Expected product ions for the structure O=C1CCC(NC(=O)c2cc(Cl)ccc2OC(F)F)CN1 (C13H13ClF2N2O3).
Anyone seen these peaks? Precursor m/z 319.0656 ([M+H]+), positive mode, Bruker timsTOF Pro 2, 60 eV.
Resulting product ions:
204.986 / 4%
158.994 / 6%
154.990 / 38%
128.991 / 100%
126.995 / 10%
108.984 / 24%
99.000 / 9%
93.013 / 4%
74.015 / 4%
Ion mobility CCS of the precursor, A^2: 169.9
